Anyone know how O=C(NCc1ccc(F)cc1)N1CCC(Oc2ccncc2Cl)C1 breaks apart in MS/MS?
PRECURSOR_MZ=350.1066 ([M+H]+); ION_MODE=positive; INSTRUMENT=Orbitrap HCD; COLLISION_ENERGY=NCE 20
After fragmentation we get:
<5%: [165.037	125.071 [C6H9N2O+]	109.045 [C7H6F+]]
5-30%: [130.005 [C5H5ClNO+]]
>30%: [221.108 [C12H14FN2O+]	70.065 [C4H8N+]]
